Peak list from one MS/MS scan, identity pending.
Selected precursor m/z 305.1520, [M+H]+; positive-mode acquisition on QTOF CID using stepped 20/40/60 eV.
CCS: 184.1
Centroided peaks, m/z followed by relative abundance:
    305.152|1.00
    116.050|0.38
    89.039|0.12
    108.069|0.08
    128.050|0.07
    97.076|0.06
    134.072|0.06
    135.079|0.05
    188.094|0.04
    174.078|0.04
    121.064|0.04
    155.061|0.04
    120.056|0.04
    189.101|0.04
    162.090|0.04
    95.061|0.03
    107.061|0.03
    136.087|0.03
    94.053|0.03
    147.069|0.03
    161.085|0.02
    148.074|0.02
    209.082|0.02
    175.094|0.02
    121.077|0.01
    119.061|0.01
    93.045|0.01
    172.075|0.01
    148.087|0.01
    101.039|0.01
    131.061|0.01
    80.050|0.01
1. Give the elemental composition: C17H16N6
2. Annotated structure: Cc1cc(C)n(-c2cncc(NCc3ccc(C#N)cc3)n2)n1
3. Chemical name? 4-({[6-(3,5-dimethyl-1H-pyrazol-1-yl)pyrazin-2-yl]amino}methyl)benzonitrile
